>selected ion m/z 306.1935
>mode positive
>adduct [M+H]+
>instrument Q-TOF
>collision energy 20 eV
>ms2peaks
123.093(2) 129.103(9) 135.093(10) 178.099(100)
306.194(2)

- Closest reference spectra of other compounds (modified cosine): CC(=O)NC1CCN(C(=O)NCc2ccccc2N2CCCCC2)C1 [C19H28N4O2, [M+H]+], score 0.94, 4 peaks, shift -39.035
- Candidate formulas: C15H23N5O2 (+3.4 ppm), C15H31NOS2 (+5.0 ppm), C10H24ClN9 (+6.2 ppm), C14H27NO6 (+7.8 ppm); 12 CHNOPSFCl formulas within 10 ppm
- Formula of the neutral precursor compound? C15H23N5O2
- Give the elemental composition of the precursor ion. C15H24N5O2+
- Key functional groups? lactam; urea; pyridine
- Enter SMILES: CN(C)c1ncccc1CNC(=O)NC1CCCCNC1=O
